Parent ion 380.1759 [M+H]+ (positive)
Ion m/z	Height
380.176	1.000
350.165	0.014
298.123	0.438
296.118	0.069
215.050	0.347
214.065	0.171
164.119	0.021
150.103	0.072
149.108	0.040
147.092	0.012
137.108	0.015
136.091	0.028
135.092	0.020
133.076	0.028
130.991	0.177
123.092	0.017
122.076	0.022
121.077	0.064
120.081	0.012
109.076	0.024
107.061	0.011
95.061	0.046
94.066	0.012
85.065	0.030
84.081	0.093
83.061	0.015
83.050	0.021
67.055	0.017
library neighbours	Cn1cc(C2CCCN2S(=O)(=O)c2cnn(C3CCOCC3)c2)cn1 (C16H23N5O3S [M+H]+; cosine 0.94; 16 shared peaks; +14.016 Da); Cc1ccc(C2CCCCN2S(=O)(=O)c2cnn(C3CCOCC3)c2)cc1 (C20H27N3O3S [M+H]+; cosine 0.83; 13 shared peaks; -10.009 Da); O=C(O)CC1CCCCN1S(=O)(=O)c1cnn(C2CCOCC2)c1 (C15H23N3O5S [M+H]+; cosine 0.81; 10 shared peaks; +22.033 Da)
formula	C17H25N5O3S
precursor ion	C17H26N5O3S+
fragments	298.123 C13H20N3O3S+; 296.118 C12H18N5O2S+; 150.103 C8H12N3+; 149.108 C9H13N2+; 130.991 C3H3N2O2S+; 121.077 C7H9N2+; 95.061 C5H7N2+; 84.081 C5H10N+
diagnostic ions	84.081 = tetrahydropyridinium (piperidine type)
groups	sulfonamide, piperidine, pyrazole
smiles	Cn1cc(C2CCCCN2S(=O)(=O)c2cnn(C3CCOCC3)c2)cn1
name	2-(1-methyl-1H-pyrazol-4-yl)-1-{[1-(oxan-4-yl)-1H-pyrazol-4-yl]sulfonyl}piperidine
instrument	Bruker timsTOF Pro 2
collision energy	stepped 20/40/60 eV
ccs	197.9
